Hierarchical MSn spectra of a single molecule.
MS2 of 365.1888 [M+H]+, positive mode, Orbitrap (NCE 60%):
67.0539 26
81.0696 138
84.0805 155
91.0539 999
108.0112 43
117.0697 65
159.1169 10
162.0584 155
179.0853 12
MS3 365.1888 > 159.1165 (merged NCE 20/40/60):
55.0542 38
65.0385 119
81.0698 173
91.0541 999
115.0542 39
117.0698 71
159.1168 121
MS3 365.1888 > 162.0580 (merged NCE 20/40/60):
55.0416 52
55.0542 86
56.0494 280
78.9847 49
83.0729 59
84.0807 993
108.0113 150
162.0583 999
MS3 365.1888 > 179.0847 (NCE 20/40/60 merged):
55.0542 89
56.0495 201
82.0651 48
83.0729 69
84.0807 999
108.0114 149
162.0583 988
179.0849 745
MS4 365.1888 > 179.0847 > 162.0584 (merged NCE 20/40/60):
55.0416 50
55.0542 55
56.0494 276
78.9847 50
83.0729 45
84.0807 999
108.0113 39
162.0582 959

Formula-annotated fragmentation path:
C19H29N2O3S+ -(C7H14N2O3S)-> C12H15+
C19H29N2O3S+ -(C13H17NO)-> C6H12NO2S+
C19H29N2O3S+ -(C13H14O)-> C6H15N2O2S+ -(H3N)-> C6H12NO2S+
formula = C19H28N2O3S
smiles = CS(=O)(=O)N1CCCC1CNC(=O)C1CCC(c2ccccc2)CC1
